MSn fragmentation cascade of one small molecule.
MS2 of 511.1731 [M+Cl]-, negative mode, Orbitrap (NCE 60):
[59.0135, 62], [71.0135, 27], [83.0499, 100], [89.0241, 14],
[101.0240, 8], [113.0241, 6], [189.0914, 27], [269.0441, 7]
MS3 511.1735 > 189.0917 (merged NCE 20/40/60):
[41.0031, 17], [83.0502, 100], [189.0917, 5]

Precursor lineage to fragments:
C25H32ClO9- -(C13H19ClO7)-> C12H13O2-
What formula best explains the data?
C25H32O9
Ontology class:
Phenylpropanoids and polyketides > Diarylheptanoids > Linear diarylheptanoids
NPClassifier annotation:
Shikimates and Phenylpropanoids / Diarylheptanoids
Output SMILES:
C(CC(CC(=O)CCc1ccc(O)cc1)OC1OC(CO)C(O)C(O)C1O)c1ccc(O)cc1
Name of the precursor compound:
1,7-bis(4-hydroxyphenyl)-5-[(2R,3R,4S,5S,6R)-3,4,5-trihydroxy-6-(hydroxymethyl)oxan-2-yl]oxyheptan-3-one
